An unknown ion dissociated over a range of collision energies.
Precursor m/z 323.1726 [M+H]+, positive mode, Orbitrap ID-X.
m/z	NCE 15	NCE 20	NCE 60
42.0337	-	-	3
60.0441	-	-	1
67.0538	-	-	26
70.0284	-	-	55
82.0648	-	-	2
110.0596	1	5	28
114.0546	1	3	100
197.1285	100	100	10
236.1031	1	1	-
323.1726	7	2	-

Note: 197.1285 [C10H17N2O2+] is the top peak at low CE, replaced by 114.0546 [C5H8NO2+] once the energy is high.
Question: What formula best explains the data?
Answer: C15H22N4O4
Question: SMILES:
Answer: COc1cncc(OC2CCCN(C(=O)N3CCOCC3)C2)n1
